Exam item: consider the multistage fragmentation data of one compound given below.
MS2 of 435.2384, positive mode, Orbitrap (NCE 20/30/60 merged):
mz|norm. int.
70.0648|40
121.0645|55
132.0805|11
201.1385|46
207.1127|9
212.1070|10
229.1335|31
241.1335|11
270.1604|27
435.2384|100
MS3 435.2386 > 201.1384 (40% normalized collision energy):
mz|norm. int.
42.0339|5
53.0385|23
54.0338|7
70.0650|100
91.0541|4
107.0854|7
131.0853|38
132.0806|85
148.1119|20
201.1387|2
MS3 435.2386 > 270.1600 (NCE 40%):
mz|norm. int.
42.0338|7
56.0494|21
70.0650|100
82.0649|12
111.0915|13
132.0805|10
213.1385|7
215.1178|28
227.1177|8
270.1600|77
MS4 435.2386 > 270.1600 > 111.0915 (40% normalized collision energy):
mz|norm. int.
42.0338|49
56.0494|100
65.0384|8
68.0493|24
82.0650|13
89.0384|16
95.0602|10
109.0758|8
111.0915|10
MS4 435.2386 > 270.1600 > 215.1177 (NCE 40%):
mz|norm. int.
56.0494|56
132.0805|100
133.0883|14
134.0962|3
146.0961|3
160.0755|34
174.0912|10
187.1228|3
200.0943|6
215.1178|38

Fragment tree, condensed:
C25H31N4O3+ -(C12H14N2O3)-> C13H17N2+
C25H31N4O3+ -(C9H11NO2)-> C16H20N3O+ -(C10H9NO)-> C6H11N2+
C25H31N4O3+ -(C9H11NO2)-> C16H20N3O+ -(C3H5N)-> C13H15N2O+
ADDUCT: [M+H]+
FORMULA: C25H30N4O3
CLASS: Organic acids and derivatives / Carboxylic acids and derivatives
SMILES: C12(CCN(CC(=O)NCc3cccc(OC)c3)CC1)N=C(c1ccc(C)c(C)c1)C(=O)N2
